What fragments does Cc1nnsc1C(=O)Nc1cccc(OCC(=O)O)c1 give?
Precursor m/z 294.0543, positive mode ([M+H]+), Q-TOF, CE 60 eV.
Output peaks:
Product m/z | relative abundance | label
70.9956 | 8 | 
75.0236 | 8 | C6H3+
77.0391 | 24 | C6H5+
80.0499 | 12 | C5H6N+
81.0337 | 9 | 
90.0344 | 100 | C6H4N+
91.0542 | 10 | C7H7+
92.0261 | 16 | 
101.0171 | 75 | C3H5N2S+
104.0498 | 11 | C7H6N+
117.0581 | 22 | 
118.0295 | 11 | C7H4NO+
118.0651 | 17 | 
128.0494 | 8 | 
130.0654 | 9 | 
146.0601 | 13 | 
